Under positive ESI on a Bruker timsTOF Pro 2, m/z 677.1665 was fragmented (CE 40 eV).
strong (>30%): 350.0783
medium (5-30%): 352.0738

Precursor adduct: [2M+Na]+
Chemical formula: C13H17N3O5S
Major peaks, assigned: 350.0783 C13H17N3NaO5S+
